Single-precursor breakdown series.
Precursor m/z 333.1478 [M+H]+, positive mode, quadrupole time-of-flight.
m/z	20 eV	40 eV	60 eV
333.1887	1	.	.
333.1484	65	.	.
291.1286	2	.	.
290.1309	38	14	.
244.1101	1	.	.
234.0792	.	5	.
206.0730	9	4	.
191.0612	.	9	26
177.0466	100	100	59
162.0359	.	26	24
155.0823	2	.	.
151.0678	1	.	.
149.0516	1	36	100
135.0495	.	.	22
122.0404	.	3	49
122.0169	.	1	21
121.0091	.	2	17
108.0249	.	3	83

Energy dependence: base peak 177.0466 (C9H6FN2O+) at low CE -> 149.0516 (C8H6FN2+) at high CE.
{"fragments": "191.0612 C10H8FN2O+, 177.0466 C9H6FN2O+, 162.0359 C9H5FNO+, 149.0516 C8H6FN2+, 135.0495 C8H6FN+, 122.0404 C7H5FN+, 121.0091 C7H2FO+, 108.0249 C6H3FN+", "formula": "C15H17FN6O2", "smiles": "Cc1nnnn1-c1ccc(C(=O)N2CC(=O)NCC2(C)C)c(F)c1"}
